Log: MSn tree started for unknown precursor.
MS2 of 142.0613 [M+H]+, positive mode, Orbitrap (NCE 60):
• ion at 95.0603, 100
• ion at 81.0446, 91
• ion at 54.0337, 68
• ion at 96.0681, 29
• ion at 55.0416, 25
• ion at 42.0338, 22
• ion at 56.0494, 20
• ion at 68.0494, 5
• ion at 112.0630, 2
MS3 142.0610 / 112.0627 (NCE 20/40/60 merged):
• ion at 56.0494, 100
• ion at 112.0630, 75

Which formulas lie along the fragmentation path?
C5H8N3O2+, minus NO gives C5H8N2O+
- What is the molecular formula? C5H7N3O2
- Best-matching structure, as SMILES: Cc1ncc([N+](=O)[O-])n1C
- Name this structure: dimetridazole
